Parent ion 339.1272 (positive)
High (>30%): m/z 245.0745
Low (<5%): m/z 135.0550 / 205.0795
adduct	[M+H]+
formula	C18H18N4OS
groups	amide; thioether; benzene ring; pyridine; imidazole
smiles	n1(-c2ccccc2)c(SCC(=O)Nc2ccccn2)nc(C)c1C
instrument	Orbitrap ID-X
collision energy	NCE 20
